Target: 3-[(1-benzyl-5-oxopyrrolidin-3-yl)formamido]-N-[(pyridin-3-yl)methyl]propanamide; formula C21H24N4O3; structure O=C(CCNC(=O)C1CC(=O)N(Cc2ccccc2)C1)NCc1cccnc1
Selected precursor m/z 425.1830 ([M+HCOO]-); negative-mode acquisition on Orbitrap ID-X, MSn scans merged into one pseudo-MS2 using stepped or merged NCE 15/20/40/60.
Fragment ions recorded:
379.1759, 100 = C21H23N4O3-
260.1026, 8 = C13H14N3O3-
217.0972, 7 = C12H13N2O2-
178.0979, 6 = C9H12N3O-
161.0714, 15 = C9H9N2O-
149.0713, 9 = C8H9N2O-
110.0242, 3 = C5H4NO2-
106.0657, 13 = C7H8N-
98.0243, 73 = C4H4NO2-
70.0294, 5 = C3H4NO-
44.9976, 5
41.9982, 18 = CNO-
